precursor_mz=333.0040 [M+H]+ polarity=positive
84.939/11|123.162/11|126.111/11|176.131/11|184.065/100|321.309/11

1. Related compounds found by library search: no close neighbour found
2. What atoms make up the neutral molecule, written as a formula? C12H11BrF2N2O2
3. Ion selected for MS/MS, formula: C12H12BrF2N2O2+
4. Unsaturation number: 7
5. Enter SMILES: FC1CC(C(N)=O)N(C(=O)c2cc(F)cc(Br)c2)C1
6. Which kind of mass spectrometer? Bruker timsTOF Pro 2
7. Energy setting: stepped 20/40/60 eV
8. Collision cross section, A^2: 226.4
